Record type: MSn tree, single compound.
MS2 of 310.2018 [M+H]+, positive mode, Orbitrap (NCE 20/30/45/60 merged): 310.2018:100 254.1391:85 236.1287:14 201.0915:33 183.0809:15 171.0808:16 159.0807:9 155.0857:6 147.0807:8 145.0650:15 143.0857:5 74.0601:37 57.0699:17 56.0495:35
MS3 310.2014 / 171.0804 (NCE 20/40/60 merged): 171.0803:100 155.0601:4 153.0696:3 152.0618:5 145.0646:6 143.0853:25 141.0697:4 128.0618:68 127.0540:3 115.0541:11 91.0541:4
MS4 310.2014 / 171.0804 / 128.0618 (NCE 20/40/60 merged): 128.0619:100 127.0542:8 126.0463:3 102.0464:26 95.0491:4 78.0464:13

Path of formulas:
C17H28NO4+, minus C5H17NO3 gives C12H11O+, minus C2H3O gives C10H8+
{"formula": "C17H27NO4", "smiles": "c1ccc(OCC(O)CNC(C)(C)C)c2c1CC(O)C(O)C2", "name": "nadolol"}
